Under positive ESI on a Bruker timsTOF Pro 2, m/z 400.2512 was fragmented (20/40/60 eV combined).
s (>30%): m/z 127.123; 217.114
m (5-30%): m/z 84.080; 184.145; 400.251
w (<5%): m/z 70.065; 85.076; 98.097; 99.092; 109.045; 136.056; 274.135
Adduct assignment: [M+H]+. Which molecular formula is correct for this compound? C22H30FN5O. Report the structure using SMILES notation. CC1(C)CN(C(=O)C(C)(C)N2CCNCC2)C1c1nccn1-c1ccc(F)cc1. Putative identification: 1-{2-[1-(4-fluorophenyl)-1H-imidazol-2-yl]-3,3-dimethylazetidin-1-yl}-2-methyl-2-(piperazin-1-yl)propan-1-one.
